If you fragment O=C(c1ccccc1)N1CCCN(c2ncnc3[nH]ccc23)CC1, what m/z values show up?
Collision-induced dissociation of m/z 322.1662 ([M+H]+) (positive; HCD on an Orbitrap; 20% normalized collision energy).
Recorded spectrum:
105.0334 ... 182
162.0913 ... 84
175.0978 ... 24
322.1660 ... 1000
